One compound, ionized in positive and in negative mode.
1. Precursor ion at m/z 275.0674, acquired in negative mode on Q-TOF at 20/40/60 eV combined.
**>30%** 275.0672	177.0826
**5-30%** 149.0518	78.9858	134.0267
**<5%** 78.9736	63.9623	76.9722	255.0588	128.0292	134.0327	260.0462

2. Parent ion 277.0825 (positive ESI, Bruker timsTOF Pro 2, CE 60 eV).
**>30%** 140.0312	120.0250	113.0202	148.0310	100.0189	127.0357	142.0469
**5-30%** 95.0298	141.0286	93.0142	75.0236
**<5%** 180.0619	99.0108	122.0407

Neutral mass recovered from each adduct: 276.0747 from 275.0674 as [M-H]-, 276.0752 from 277.0825 as [M+H]+.
FORMULA	C11H14F2N2O2S
FRAGMENTS	from the [M-H]- precursor, 177.0826 C10H10FN2-; 149.0518 C8H6FN2-; 134.0267 C4H8NO2S-; 78.9858 CH3O2S-; 78.9736 HNO2S-
SMILES	CS(=O)(=O)NC1CCN(c2c(F)cccc2F)C1
NAME	N-[1-(2,6-difluorophenyl)pyrrolidin-3-yl]methanesulfonamide
